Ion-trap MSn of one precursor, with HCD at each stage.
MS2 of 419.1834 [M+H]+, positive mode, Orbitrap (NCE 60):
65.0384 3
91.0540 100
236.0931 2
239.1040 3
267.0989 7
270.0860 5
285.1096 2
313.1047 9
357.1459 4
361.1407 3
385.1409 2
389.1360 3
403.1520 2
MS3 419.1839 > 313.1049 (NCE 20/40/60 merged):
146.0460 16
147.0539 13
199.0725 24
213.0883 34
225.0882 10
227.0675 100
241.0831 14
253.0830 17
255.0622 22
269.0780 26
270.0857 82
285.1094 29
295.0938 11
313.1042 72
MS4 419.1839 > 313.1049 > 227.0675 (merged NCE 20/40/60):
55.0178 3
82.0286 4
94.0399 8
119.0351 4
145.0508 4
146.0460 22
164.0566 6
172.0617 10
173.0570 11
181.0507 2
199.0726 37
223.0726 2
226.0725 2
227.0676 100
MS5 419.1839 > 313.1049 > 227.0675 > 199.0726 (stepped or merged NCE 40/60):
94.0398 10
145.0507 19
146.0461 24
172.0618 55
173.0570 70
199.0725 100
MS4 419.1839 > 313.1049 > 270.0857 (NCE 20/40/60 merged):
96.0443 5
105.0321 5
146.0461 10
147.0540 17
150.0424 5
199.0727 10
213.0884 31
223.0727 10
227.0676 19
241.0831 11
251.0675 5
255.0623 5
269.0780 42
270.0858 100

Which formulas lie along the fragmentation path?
C22H23N6O3+ -(C8H10)-> C14H13N6O3+
Question: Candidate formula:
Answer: C22H22N6O3
Question: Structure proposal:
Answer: COc1cc(Nc2nc(NCc3ccccc3)c3nccnc3n2)cc(OC)c1OC
Question: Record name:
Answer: {4-[benzylamino]pteridin-2-yl}(3,4,5-trimethoxyphenyl)amine
